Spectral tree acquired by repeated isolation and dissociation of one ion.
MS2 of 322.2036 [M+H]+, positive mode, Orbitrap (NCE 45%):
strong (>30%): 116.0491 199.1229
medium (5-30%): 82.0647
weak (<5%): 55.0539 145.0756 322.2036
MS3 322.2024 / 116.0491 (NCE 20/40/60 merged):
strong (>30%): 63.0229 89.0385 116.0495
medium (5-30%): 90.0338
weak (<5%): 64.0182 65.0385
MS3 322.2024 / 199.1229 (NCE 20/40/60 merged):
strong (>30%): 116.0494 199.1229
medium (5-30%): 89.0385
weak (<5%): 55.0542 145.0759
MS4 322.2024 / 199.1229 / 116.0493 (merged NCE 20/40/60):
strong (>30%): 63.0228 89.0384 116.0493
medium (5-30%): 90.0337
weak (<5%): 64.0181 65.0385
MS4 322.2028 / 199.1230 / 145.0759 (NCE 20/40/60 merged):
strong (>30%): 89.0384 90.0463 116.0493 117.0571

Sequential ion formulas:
C19H24N5+, minus C11H18N4 gives C8H6N+
C19H24N5+, minus C6H9N3 gives C13H15N2+, minus C5H9N gives C8H6N+
C19H24N5+, minus C6H9N3 gives C13H15N2+, minus C4H6 gives C9H9N2+
formula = C19H23N5
smiles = Cc1cnc(N(C)C2CCCN(Cc3cccc(C#N)c3)C2)nc1
